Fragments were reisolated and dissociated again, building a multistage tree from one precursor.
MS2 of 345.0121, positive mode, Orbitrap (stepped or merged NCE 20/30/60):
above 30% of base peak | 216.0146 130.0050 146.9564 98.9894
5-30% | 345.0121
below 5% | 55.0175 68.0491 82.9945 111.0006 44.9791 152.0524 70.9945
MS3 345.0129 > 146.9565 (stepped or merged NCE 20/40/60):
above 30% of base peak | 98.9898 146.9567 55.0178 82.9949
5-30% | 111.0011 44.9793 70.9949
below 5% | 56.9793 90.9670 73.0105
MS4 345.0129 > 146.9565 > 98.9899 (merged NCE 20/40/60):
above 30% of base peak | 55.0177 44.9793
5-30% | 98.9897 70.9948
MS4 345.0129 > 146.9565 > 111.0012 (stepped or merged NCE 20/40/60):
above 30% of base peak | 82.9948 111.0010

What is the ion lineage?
C13H14ClN2O3S2+ -(C9H11ClN2O)-> C4H3O2S2+ -(OS)-> C4H3OS+
Question: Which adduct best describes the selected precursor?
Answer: [M+H]+
Question: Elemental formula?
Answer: C13H13ClN2O3S2
Question: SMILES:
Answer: O=S(=O)(c1cccs1)N1CCC(Oc2ccncc2Cl)C1
